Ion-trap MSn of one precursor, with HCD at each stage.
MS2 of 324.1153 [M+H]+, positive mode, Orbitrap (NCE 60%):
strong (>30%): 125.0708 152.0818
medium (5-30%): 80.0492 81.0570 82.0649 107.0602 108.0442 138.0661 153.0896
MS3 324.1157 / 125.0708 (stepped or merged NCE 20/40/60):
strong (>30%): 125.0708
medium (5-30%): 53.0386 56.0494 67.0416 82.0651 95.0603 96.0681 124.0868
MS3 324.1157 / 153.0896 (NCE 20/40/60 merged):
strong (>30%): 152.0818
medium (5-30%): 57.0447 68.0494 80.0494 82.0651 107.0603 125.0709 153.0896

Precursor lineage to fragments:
C15H16F2N3O3+, minus C9H7F2NO2 gives C6H9N2O+
C15H16F2N3O3+, minus C8H5F2O2 gives C7H11N3O+
formula	C15H15F2N3O3
smiles	Cn1[nH]c(=O)c2c1CN(C(=O)COc1cc(F)cc(F)c1)CC2
